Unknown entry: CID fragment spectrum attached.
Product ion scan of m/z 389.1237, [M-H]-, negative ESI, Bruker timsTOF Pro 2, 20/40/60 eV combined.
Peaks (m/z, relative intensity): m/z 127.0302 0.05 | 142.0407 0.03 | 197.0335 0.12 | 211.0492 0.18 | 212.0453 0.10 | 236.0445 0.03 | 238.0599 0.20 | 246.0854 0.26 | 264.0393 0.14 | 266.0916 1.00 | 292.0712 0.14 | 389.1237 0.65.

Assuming [M-H]-, subtracting the adduct gives 389.1237 + 1.0073 = 390.1310 Da for the neutral.
145 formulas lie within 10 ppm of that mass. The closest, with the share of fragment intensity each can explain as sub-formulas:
C14H23N4O7P +1.4 ppm, 100%
C19H17F3N4O2 +1.6 ppm, 100%
C17H14N10O2 +2.2 ppm, 100%
Candidates C19H17F3N4O2 and C17H14N10O2 share identical fragment coverage; final call C19H17F3N4O2 (+1.6 ppm, RDBE 12).
With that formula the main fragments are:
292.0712 C14H9F3N3O-, loss of C5H7NO
266.0916 C13H11F3N3-, loss of C6H5NO2
264.0393 C12H5F3N3O-, loss of C7H11NO
238.0599 C11H7F3N3-, loss of C8H9NO2
212.0453 C9H5F3N3-, loss of C10H11NO2
211.0492 C10H6F3N2-, loss of C9H10N2O2
197.0335 C9H4F3N2-, loss of C10H12N2O2
Pieces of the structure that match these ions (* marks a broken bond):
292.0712 *C(=O)C1CCCN1c1nc(C(F)(F)F)nc2ccccc12
266.0916 *C1CCCN1c1nc(C(F)(F)F)nc2ccccc12
238.0599 *CCN(*)c1nc(C(F)(F)F)nc2ccccc12
212.0453 *N(*)c1nc(C(F)(F)F)nc2ccccc12
Answer: C19H17F3N4O2, O=C(NCc1ccco1)C1CCCN1c1nc(C(F)(F)F)nc2ccccc12
